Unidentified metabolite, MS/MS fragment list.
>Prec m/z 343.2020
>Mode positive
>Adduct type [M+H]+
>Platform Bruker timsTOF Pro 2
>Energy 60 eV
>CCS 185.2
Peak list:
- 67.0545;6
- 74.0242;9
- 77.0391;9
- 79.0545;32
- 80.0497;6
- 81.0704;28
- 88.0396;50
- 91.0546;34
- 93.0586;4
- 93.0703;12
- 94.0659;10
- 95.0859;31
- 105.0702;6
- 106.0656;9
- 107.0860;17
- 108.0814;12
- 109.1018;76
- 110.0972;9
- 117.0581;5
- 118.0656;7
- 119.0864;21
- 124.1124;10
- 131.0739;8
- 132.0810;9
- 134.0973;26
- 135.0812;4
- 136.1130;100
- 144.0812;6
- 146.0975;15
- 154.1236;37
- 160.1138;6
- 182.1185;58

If [M+H]+ is correct, the neutral compound is 343.2020 - 1.0073 = 342.1947 Da.
Of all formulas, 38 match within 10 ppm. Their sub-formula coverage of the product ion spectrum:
C20H26N2O3 +1.1 ppm, 99%
C17H27FN2O4 -2.2 ppm, 99%
C14H27N6O2P +4.1 ppm, 100%
C13H23FN8O2 +5.6 ppm, 100%
Equal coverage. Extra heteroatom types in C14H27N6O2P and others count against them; C20H26N2O3 stands (+1.1 ppm, RDBE 9).
Proposed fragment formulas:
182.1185 C10H16NO2+, loss of C10H11NO
154.1236 C9H16NO+, loss of C11H11NO2
136.1130 C9H14N+, loss of C11H13NO3
109.1018 C8H13+, loss of C12H14N2O3
91.0546 C7H7+, loss of C13H20N2O3; benzyl/tropylium
88.0396 C3H6NO2+, loss of C17H21NO
79.0545 C6H7+, loss of C14H20N2O3
Verdict: CC1Cc2ccccc2N1C(=O)CN1C(C(=O)O)CC2CCCCC21 (formula C20H26N2O3).
